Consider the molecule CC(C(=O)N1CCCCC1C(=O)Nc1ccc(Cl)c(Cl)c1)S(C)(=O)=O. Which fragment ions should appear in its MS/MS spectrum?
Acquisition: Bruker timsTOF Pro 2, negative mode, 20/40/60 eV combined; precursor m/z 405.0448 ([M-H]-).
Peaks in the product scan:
> 30 %: [159.9727 [C6H4Cl2N-]; 271.0419 [C12H13Cl2N2O-]]
5–30 %: [78.9860 [CH3O2S-]; 164.0720 [C9H10NO2-]; 166.0876 [C9H12NO2-]; 297.0219; 405.0466 [C16H19Cl2N2O4S-]]
≤ 5 %: [107.0173 [C3H7O2S-]; 244.0649 [C10H14NO4S-]]
Ion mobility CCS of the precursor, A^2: 192.5
